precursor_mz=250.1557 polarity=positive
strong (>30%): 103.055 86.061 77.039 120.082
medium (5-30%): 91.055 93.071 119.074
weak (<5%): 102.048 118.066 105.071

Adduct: [M+H]+
Formula: C13H19N3O2
Smiles: NC(CNC(=O)C1COCCN1)c1ccccc1
Instrument: Bruker timsTOF Pro 2
Collision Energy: 60 eV
Ccs: 158.9
